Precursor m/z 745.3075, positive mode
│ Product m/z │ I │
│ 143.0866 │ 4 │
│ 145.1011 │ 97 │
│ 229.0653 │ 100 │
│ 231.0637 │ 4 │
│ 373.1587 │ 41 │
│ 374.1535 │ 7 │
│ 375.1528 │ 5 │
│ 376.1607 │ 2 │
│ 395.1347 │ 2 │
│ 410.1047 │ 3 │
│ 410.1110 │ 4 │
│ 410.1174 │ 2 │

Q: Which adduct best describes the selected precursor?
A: [2M+H]+
Q: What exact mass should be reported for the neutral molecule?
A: 372.1508
Q: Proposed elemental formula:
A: C20H24N2O3S
Q: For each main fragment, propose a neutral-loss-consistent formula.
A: 145.1011 C11H13+; 143.0866 C11H11+
Q: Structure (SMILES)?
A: O=S(C)(=O)Nc1cc(C(=O)NC2CC(C)(C)c3ccccc32)ccc1C
Q: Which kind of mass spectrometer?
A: Bruker timsTOF Pro 2
Q: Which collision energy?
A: 40 eV
Q: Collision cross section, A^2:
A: 273.1
